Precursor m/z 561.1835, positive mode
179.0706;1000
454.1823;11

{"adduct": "[M+H]+", "formula": "C26H32N4O6S2", "fragments": "179.0706 C10H11O3+", "smiles": "CCNS(=O)(=O)NC(=O)c1csc(CN(CCCc2ccccc2)C(=O)c2cc(OC)c(C)c(OC)c2)n1", "instrument": "Orbitrap ID-X", "collision_energy": "20% (normalized)"}
